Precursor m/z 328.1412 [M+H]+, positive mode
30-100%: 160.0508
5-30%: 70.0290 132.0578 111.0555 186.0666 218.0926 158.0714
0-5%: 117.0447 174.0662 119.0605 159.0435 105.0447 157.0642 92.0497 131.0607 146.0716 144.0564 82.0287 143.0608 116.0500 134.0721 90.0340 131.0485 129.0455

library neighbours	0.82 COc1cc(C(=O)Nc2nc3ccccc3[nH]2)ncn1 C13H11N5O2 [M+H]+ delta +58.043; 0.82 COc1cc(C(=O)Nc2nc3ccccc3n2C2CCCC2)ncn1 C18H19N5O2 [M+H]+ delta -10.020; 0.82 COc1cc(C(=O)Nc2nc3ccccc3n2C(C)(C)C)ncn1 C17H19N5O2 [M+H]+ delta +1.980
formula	C16H17N5O3
fragments	186.0666 C10H8N3O+; 160.0508 C8H6N3O+; 111.0555 C5H7N2O+
groups	amide, methoxy, benzene ring, imidazole, pyrimidine
smiles	COCCn1c(NC(=O)c2cc(OC)ncn2)nc2ccccc21
instrument	Bruker timsTOF Pro 2
collision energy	60 eV
ccs	173.7
